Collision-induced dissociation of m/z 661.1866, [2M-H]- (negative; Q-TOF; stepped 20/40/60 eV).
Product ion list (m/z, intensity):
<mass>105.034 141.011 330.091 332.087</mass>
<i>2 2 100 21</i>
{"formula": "C18H18ClNO3", "fragments": "330.091 C18H17ClNO3-", "smiles": "O=C(Cc1ccc(O)cc1)N1CCOC(c2ccc(Cl)cc2)C1", "name": "1-[2-(4-chlorophenyl)morpholin-4-yl]-2-(4-hydroxyphenyl)ethan-1-one"}
